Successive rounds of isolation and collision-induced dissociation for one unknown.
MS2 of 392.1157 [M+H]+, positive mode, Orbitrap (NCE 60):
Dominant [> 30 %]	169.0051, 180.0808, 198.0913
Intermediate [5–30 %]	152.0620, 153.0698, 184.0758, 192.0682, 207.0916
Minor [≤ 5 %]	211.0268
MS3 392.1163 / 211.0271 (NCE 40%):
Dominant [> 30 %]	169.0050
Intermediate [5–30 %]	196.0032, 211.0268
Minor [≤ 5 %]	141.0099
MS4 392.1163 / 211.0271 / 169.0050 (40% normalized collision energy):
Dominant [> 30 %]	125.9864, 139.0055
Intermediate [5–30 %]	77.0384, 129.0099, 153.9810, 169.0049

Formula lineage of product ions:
C22H19ClN3O2+, minus C13H11N gives C9H8ClN2O2+, minus CH2N2 gives C8H6ClO2+
Which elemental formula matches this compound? C22H18ClN3O2. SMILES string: COc1ccc(Cl)cc1C(=O)NN=Cc1ccc2c(c1)c1ccccc1n2C.
